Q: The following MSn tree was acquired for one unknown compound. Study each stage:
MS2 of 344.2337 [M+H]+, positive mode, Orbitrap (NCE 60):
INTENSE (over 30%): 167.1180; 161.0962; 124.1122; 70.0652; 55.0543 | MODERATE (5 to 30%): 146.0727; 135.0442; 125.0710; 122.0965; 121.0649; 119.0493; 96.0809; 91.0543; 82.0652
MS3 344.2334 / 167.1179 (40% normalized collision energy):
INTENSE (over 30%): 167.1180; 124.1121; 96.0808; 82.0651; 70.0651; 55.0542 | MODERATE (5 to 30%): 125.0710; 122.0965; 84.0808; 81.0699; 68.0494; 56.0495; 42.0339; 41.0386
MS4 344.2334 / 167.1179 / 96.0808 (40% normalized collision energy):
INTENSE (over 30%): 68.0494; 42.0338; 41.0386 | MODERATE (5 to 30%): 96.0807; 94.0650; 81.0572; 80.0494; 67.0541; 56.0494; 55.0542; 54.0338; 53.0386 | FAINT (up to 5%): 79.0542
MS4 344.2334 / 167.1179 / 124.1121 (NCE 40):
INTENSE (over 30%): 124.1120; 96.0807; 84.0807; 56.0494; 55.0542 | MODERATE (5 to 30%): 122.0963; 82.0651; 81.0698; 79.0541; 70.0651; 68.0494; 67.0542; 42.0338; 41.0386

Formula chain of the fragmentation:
C20H30N3O2+, minus C11H15NO gives C9H15N2O+, minus C3H5NO gives C6H10N+
C20H30N3O2+, minus C11H15NO gives C9H15N2O+, minus CHNO gives C8H14N+
What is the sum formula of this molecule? C20H29N3O2. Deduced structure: COc1ccc(C2CCN(C(=O)NC3CCN(C4CC4)CC3)C2)cc1.
